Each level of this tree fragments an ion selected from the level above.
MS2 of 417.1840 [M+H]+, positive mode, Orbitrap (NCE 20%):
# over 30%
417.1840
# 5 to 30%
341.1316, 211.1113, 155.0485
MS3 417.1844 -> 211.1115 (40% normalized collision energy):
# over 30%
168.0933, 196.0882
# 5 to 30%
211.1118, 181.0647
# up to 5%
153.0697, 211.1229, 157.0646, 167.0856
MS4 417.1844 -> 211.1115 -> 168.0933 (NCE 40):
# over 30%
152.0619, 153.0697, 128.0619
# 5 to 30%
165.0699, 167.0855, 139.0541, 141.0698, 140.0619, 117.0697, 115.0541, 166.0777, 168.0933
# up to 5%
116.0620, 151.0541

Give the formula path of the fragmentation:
C22H29N2O4S+ -(C7H14N2O3S)-> C15H15O+ -(C2H3O)-> C13H12+
Give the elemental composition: C22H28N2O4S. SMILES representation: C1(c2ccc(C(C)(C)C)cc2)C(C(=O)OCCOC)=C(C)N=C2SC(C)C(=O)N21.
